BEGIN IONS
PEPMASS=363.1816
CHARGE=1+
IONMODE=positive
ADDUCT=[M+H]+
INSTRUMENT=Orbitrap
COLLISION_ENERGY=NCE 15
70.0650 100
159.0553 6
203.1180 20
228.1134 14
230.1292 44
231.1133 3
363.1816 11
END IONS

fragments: 230.1292 C13H16N3O+, 203.1180 C12H15N2O+, 70.0650 C4H8N+
diagnostic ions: 70.0650 = pyrrolinium (proline/pyrrolidine immonium)
formula: C21H22N4O2
smiles: c1cccc(C)c1-c1noc(C2CCCN2C(=O)Nc2ccc(C)cc2)n1
